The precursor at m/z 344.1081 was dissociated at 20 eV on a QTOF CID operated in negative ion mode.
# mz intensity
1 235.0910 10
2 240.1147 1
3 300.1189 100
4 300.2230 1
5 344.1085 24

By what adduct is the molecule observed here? [M-H]-
Possible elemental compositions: C17H19N3O3S (+1.9 ppm), C15H21F2N3S2 (+2.6 ppm), C9H15F4N7O3 (-5.4 ppm); 72 CHNOPSFCl formulas within 10 ppm
Molecular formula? C17H19N3O3S
Assign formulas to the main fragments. 300.1189 C16H18N3OS-
Connectivity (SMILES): c1cc(C(=O)N2CCSC(C)C2)ccc1-n1ncc(C(=O)O)c1C
What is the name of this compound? 5-methyl-1-[4-(2-methylthiomorpholine-4-carbonyl)phenyl]-1H-pyrazole-4-carboxylic acid
